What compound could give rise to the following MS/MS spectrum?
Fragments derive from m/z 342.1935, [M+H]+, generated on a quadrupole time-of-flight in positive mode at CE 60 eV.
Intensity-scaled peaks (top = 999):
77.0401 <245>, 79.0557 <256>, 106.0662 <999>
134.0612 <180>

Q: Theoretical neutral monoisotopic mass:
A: 341.1852
Q: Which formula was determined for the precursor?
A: C18H24N5O2+
Q: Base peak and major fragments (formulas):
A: 134.0612 C8H8NO+; 106.0662 C7H8N+; 77.0401 C6H5+
Q: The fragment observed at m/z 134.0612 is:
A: C8H8NO+
Q: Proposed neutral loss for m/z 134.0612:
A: C10H16N4O
Q: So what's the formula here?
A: C18H23N5O2
Q: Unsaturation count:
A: 10
Q: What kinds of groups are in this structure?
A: amide; pyridine
Q: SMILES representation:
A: Cc1ccc(C(=O)NCC2CCC(c3nc(C4CC4)n[nH]3)O2)c(C)n1
